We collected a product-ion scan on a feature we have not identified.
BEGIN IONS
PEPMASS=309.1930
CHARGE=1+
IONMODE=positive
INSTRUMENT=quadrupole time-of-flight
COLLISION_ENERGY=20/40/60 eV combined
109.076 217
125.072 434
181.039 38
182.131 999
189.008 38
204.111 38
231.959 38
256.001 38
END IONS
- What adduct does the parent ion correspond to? [M+H]+
- Major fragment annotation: 182.131 C9H16N3O+, 125.072 C6H9N2O+, 109.076 C6H9N2+
- Which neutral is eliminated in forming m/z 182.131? C6H9NO2
- Give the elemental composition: C15H24N4O3
- rdbe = 6
- Substructures: tertiary amine, urea, piperazine
- SMILES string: Cc1cc(CN2CCN(C(=O)NCC3CCOC3)CC2)no1
